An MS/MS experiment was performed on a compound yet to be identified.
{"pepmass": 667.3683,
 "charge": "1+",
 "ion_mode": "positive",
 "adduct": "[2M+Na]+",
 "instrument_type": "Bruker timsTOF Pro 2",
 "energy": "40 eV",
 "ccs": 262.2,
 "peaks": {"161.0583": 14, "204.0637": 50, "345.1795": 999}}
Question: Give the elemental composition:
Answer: C17H26N2O4
Question: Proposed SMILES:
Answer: COCC(NC(=O)N1CCCOC2CCCC21)c1ccc(C)o1
